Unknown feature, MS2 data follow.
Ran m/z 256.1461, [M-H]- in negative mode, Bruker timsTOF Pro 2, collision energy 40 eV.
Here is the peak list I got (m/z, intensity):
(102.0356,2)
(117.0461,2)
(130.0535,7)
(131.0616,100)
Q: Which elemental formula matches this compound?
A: C15H19N3O
Q: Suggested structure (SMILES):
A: O=C(Cc1n[nH]c2ccccc12)NC1CCCCC1
